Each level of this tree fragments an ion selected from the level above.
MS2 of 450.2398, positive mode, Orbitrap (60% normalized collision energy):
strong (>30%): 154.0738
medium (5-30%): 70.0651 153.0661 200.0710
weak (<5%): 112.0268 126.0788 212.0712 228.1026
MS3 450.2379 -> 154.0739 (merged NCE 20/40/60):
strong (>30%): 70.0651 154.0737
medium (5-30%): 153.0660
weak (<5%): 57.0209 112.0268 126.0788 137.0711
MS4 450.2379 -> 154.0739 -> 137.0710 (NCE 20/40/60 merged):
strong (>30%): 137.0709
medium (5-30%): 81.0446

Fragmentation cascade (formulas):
C26H32N3O4+ -(C19H22NO2)-> C7H10N2O2+ -(HO)-> C7H9N2O+
1. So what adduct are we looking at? [M+H]+
2. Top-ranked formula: C26H31N3O4
3. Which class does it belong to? 1-benzopyrans
4. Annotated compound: Asperversiamide H
5. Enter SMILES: C=CC(C)(C)C1(CC2NC(=O)C3CCCN3C2=O)C(=O)Nc2cc3c(cc21)C=CC(C)(C)O3
6. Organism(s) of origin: Aspergillus versicolor
